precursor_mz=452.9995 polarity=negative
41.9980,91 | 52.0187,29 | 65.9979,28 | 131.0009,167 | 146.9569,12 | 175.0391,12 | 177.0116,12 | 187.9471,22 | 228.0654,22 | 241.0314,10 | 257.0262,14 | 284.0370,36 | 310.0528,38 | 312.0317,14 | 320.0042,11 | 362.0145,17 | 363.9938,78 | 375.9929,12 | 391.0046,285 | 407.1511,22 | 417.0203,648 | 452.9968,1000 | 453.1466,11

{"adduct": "[M-H]-", "formula": "C18H15ClN2O6S2", "class": "Benzodioxoles", "smiles": "Cc1cc2c(cc1CC(=O)c1sccc1S(=O)(=O)Nc1onc(C)c1Cl)OCO2", "name": "Sitaxsentan", "instrument": "Orbitrap ID-X", "collision_energy": "NCE 20"}
